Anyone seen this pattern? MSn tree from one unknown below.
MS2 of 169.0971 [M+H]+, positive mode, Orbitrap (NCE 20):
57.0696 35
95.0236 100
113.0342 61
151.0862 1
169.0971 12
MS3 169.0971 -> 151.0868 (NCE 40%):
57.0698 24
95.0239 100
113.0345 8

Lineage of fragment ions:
C8H13N2O2+ -(H2O)-> C8H11N2O+
formula: C8H12N2O2
smiles: CC(C)Cn1nccc1C(=O)O
name: 1-ISOBUTYL-1H-PYRAZOLE-5-CARBOXYLIC ACID
